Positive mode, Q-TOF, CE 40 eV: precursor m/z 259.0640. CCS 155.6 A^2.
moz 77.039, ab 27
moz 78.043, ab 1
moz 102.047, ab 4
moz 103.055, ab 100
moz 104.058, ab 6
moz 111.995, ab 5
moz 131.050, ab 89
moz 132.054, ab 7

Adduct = [M+H]+
Neutral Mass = 258.0560
Formula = C14H11ClN2O
Precursor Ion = C14H12ClN2O+
Smiles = C=Cc1ccc(C(=O)Nc2ncccc2Cl)cc1
Name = N-(3-chloropyridin-2-yl)-4-ethenylbenzamide
